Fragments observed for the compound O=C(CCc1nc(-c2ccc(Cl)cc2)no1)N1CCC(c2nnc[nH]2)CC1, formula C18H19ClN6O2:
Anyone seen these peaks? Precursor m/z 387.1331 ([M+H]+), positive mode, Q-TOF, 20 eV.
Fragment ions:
(153.1143 16);(207.0330 6);(207.1251 4);(235.0276 13);(235.1199 100);(387.1346 96)
CCS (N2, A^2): 196.2
